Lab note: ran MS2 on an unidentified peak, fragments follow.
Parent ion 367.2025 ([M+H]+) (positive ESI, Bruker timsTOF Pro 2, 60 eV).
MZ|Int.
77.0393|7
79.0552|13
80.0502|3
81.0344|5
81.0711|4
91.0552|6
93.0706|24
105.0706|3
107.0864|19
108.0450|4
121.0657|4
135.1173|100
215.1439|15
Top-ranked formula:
C22H26N2O3
Name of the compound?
N-(adamantan-1-yl)-N-[(furan-2-yl)methyl]-2-(2-oxo-1,2-dihydropyridin-1-yl)acetamide
Structure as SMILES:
O=C(Cn1ccccc1=O)N(Cc1ccco1)C12CC3CC(CC(C3)C1)C2
